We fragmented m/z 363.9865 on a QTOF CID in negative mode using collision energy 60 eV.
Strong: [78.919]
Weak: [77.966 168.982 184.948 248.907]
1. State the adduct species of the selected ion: [M-H]-
2. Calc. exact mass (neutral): 364.9933
3. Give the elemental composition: C12H16BrNO5S
4. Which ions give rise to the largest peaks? 78.919 Br-; 77.966 NO2S-
5. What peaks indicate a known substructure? 78.919 = bromide
6. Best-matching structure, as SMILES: COc1ccc(S(=O)(=O)NC(C(=O)O)C(C)C)c(Br)c1
